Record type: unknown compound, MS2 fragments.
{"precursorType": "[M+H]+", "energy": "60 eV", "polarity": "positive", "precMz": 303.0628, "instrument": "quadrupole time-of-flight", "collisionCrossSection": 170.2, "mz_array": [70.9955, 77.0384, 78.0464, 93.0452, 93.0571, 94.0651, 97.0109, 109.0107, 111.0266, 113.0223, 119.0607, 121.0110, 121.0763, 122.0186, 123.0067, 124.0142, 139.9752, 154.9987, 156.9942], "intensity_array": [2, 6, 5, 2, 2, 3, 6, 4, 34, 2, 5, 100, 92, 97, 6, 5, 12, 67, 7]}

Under [M+H]+, neutral M equals 303.0628 - 1.0073 = 302.0555 Da.
Within 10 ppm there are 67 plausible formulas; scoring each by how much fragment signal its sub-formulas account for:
C12H15FN2O2S2 -1.2 ppm, 96%
C10H9F3N6S -2.1 ppm, 78%
C15H14N2OS2 +2.5 ppm, 96%
C11H14N2O6S -5.7 ppm, 78%
C7H10F4N6OS -5.9 ppm, 78%
Coverage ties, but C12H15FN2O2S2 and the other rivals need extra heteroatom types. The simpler C15H14N2OS2 is right (+2.5 ppm; RDBE 10).
Can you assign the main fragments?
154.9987 C7H7S2+, loss of C8H8N2O
139.9752 C6H4S2+, loss of C9H11N2O
122.0186 C7H6S+, loss of C8H9N2OS
121.0763 C7H9N2+, loss of C8H6OS2
121.0110 C7H5S+, loss of C8H10N2OS
119.0607 C7H7N2+, loss of C8H8OS2
111.0266 C6H7S+, loss of C9H8N2OS
97.0109 C5H5S+, loss of C10H10N2OS
77.0384 C6H5+, loss of C9H10N2OS2
We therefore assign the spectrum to O=C(C1SCCc2sccc21)N1CCc2cnccc21, a compound of formula C15H14N2OS2.
